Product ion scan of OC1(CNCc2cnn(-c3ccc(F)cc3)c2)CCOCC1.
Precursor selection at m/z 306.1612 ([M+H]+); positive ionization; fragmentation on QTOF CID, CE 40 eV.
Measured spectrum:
      m/z  height %       ion
=============================
 122.0408         5
 135.0489         5
 146.0408        12   C9H5FN+
 148.0567        15
 155.0612         4
 158.0410         3  C10H5FN+
 175.0679       100 C10H8FN2+
